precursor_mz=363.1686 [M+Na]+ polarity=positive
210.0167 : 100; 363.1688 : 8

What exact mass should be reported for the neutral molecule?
340.1787
What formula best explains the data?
C20H24N2O3
Best-matching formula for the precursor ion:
C20H24N2NaO3+
Precursor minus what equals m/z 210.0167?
C10H19N
Output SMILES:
O=C(c1ccc(-c2ccco2)[nH]c1=O)N1CCC2(CCCCC2)CC1
Which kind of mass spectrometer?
Bruker timsTOF Pro 2
CE:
40 eV
Collision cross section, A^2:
197.5
